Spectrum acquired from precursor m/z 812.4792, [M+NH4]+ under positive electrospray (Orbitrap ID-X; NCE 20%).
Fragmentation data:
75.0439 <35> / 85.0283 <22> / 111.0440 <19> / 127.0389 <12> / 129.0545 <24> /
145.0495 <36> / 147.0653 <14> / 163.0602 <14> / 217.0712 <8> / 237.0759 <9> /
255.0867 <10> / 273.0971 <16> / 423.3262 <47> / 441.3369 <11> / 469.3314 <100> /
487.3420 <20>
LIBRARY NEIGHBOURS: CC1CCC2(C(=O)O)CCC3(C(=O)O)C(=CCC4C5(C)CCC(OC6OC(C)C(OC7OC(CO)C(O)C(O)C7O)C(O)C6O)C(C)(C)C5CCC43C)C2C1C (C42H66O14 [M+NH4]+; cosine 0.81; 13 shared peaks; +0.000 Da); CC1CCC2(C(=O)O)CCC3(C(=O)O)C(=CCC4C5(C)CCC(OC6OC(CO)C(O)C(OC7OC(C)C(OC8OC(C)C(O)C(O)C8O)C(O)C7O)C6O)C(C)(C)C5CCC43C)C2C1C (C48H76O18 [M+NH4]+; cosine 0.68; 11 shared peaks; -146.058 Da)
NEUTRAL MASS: 794.4453
FORMULA: C42H66O14
FRAGMENTS: 469.3314 C30H45O4+, 423.3262 C29H43O2+, 145.0495 C6H9O4+, 129.0545 C6H9O3+, 75.0439 C3H7O2+
RDBE: 10
CLASS: Terpene glycosides
NP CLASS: Terpenoids > Triterpenoids
SMILES: C1(O)C(C)OC(OC2CCC3(C)C(CCC4(C)C3CC=C3C5C(C)C(C)CCC5(C(=O)O)CCC34C(=O)O)C2(C)C)C(O)C1OC1OC(CO)C(O)C(O)C1O
NAME: Quinovic acid glycoside 2
